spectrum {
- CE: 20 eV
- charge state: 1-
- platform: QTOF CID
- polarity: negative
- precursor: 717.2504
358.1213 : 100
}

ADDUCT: [2M-H]-
FORMULA: C18H18FN3O4
PRECURSOR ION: C36H35F2N6O8-
FRAGMENTS: 358.1213 C18H17FN3O4-
RDBE: 11
